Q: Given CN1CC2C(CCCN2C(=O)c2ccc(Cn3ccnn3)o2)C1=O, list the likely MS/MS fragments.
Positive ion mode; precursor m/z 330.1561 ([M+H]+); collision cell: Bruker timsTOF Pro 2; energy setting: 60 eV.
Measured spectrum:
81.034:999[C5H5O+] 91.055:60[C7H7+] 94.065:40[C6H8N+] 96.081:66[C6H10N+] 103.055:41 109.029:38[C6H5O2+] 115.055:41 117.058:66[C8H7N+] 123.092:132[C7H11N2+] 132.082:89[C9H10N+] 144.081:34[C10H10N+] 151.087:166[C8H11N2O+] 153.102:34[C8H13N2O+] 160.076:132[C10H10NO+] 188.071:148[C11H10NO2+] 216.102:47[C13H14NO2+]
Ion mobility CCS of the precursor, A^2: 170.4
